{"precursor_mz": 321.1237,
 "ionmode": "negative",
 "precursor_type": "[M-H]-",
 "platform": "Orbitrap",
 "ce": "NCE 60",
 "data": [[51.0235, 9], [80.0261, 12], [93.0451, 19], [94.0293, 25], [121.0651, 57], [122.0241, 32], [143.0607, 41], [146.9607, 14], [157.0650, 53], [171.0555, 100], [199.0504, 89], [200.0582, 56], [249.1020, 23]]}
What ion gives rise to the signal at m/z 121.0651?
C8H9O-
Elemental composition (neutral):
C19H18N2O3
IHD?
12
Substructures:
amide, benzene ring, pyridine, furan
Proposed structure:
Cc1ccc(C)c(OCc2ccc(C(=O)Nc3ccncc3)o2)c1
